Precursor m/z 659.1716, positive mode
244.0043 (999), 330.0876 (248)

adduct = [2M+H]+
formula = C14H14F3N3OS
precursor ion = C28H29F6N6O2S2+
fragments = 244.0043 C10H5F3NOS+
rdbe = 8
name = (3S)-1-[3-methyl-6-(trifluoromethyl)thieno[2,3-b]pyridine-2-carbonyl]pyrrolidin-3-amine
smiles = Cc1c(C(=O)N2CCC(N)C2)sc2nc(C(F)(F)F)ccc12
instrument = Bruker timsTOF Pro 2
collision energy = 60 eV
ccs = 239.4
